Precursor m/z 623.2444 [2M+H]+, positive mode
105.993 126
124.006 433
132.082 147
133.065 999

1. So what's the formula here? C15H21NO4S
2. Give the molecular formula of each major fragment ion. 133.065 C9H9O+, 132.082 C9H10N+, 124.006 C2H6NO3S+
3. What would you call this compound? N-[(1R,2S)-2-hydroxy-2,3-dihydro-1H-inden-1-yl]-2-(2-methylpropane-2-sulfonyl)acetamide
4. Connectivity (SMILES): CC(C)(C)S(=O)(=O)CC(=O)NC1c2ccccc2CC1O
5. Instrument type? Bruker timsTOF Pro 2
6. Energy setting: 60 eV
7. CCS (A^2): 236.4
